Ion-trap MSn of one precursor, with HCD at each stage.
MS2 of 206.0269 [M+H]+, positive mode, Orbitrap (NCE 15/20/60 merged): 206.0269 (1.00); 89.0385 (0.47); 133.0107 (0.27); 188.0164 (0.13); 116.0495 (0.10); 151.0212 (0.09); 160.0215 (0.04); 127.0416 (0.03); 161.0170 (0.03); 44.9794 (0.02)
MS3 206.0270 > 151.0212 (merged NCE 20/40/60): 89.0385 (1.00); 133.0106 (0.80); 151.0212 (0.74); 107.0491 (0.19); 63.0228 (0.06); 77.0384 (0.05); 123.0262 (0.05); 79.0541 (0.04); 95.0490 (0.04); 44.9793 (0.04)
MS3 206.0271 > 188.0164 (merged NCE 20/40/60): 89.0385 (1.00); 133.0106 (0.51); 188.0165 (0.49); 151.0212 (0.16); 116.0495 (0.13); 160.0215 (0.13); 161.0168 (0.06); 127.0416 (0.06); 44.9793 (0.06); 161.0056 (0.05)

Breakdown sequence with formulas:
C10H8NO2S+ -(C2HNO)-> C8H7OS+
C10H8NO2S+ -(H2O)-> C10H6NOS+
- Formula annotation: C10H7NO2S
- SMILES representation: O=C(O)c1ncsc1-c1ccccc1
